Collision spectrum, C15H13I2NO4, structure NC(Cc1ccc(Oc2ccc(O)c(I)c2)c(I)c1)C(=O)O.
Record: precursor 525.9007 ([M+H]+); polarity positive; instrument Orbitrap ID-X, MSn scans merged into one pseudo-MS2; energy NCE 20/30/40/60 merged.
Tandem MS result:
91.0542 [0.682] (C7H7+)
117.0574 [0.324] (C8H7N+)
118.0651 [1.000] (C8H8N+)
134.0601 [0.442] (C8H8NO+)
157.0651 [0.392]
181.0652 [0.455]
182.0730 [0.344]
185.0602 [0.326]
210.0680 [0.389]
227.0708 [0.271]
237.0551 [0.371]
244.9702 [0.489] (C8H8IN+)
311.9655 [0.540] (C12H9IO2+)
324.9733 [0.290] (C13H10IO2+)
381.9699 [0.561] (C15H11IO4+)
479.8949 [0.328] (C14H12I2NO2+)
